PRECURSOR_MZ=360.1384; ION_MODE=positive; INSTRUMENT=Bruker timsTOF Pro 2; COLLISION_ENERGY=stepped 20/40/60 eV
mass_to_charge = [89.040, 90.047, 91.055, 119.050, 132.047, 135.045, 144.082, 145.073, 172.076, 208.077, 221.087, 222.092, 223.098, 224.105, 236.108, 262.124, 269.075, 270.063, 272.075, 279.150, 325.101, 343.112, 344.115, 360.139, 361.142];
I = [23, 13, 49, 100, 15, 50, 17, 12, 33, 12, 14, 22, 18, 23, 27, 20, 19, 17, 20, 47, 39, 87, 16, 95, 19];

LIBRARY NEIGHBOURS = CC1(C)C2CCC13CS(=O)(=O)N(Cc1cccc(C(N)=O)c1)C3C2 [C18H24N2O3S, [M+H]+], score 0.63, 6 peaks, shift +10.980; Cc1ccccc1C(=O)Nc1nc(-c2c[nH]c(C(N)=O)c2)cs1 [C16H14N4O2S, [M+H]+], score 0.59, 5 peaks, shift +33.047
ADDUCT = [M+H]+
FORMULA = C18H21N3O3S
GROUPS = amide, primary amine, sulfonamide, benzene ring
SMILES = Cc1ccc(NC(=O)c2cccc(CN)c2)cc1S(=O)(=O)NC1CC1
